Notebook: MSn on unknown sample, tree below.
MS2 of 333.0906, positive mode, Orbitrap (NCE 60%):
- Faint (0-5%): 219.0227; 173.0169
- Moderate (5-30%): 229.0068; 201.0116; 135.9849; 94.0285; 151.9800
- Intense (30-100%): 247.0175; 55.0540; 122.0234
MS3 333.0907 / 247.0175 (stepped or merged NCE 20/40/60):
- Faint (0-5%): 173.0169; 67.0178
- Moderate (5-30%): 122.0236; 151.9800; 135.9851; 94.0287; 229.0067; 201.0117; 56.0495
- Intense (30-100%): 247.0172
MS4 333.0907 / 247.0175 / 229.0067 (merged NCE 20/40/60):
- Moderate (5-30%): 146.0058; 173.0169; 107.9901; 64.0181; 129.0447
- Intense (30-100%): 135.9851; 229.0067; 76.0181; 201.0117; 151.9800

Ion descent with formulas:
C16H17N2O4S+, minus C5H10O gives C11H7N2O3S+, minus H2O gives C11H5N2O2S+
1. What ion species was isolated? [M+H]+
2. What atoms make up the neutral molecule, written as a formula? C16H16N2O4S
3. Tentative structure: COC(=O)c1ccsc1NC(=O)c1ccnc(OCC2CC2)c1
